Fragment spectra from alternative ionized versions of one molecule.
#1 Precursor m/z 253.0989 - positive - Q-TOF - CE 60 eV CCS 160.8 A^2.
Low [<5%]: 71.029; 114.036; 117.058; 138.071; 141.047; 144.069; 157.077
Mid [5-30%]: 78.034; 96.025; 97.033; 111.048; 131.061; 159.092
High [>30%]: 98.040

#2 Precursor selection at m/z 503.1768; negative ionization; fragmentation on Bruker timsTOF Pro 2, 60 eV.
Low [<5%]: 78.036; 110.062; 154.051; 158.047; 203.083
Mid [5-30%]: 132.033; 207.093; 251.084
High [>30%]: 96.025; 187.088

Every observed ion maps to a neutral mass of 252.0916 from 253.0989 as [M+H]+, 252.0920 from 503.1768 as [2M-H]-.
Formula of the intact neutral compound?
C12H13FN2O3
Which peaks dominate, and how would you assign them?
from the [2M-H]- precursor, 251.084 C12H12FN2O3-; 207.093 C11H12FN2O-; 187.088 C11H11N2O-; 132.033 C7H4N2O-; 96.025 C5H3FN-
What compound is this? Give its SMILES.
C1CCCC1(NC(=O)c1ccncc1F)C(=O)O
